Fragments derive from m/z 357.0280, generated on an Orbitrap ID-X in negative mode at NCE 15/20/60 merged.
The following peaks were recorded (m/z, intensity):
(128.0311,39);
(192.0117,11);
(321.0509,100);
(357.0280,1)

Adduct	[M+Cl]-
Precursor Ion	C15H12ClF2N2O2S-
Neutral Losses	ClH (hydrogen chloride) to 321.0509
Formula	C15H12F2N2O2S
Smiles	Fc1cc(F)cc(NC(=S)NCc2ccc3c(c2)OCO3)c1
